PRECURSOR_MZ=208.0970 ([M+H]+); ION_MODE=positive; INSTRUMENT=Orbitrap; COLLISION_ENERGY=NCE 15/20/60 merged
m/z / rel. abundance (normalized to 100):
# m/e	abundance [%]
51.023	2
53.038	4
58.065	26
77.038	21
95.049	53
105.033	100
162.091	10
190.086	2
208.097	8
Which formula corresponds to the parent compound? C11H13NO3
Identified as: N-benzoyl-2-methylalanine
In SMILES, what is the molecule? CC(C)(NC(=O)c1ccccc1)C(=O)O
